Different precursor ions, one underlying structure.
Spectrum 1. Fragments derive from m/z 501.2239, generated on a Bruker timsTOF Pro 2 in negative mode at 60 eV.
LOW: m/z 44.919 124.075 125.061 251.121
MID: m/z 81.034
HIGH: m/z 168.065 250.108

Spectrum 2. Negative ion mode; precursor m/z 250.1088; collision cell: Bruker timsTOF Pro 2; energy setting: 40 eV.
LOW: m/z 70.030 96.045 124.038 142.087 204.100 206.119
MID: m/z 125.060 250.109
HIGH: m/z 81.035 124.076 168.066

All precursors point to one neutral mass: 251.1156 from 501.2239 as [2M-H]-; 251.1161 from 250.1088 as [M-H]-.
FORMULA: C13H17NO4
FRAGMENTS: from the [M-H]- precursor, 168.066 C8H10NO3-; 142.087 C7H12NO2-; 125.060 C7H9O2-; 124.076 C7H10NO-; 81.035 C5H5O-
SMILES: Cc1ccoc1C(=O)NC1CCC(C(=O)O)CC1
